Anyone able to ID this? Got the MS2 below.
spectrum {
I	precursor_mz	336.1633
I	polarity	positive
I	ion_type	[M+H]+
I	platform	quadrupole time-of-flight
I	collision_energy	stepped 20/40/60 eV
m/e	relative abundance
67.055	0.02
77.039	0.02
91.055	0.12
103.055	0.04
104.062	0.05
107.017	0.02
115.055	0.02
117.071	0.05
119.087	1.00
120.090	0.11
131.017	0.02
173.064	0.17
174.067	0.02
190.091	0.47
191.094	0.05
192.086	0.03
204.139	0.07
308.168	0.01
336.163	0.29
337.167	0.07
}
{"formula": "C18H25NO3S", "groups": "amide; benzene ring", "smiles": "CCc1cccc(CC(=O)N2CCCS(=O)(=O)CC2C2CC2)c1"}
